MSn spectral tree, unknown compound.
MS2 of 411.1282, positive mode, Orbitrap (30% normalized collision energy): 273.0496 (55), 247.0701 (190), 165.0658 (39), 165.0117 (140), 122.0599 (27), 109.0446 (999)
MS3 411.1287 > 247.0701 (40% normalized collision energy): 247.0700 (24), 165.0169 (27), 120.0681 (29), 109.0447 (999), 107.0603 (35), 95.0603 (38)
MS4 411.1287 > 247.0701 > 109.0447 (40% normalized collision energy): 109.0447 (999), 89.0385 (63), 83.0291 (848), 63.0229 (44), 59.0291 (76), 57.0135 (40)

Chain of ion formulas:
C21H20FN4O2S+ -(C8H8N2O2)-> C13H12FN2S+ -(C6H6N2S)-> C7H6F+
Question: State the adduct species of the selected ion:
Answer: [M+H]+
Question: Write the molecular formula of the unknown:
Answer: C21H19FN4O2S
Question: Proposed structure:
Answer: Cc1nn(Cc2ccc(F)cc2)c2sc(C(=O)NCCc3ccc(=O)[nH]c3)cc12
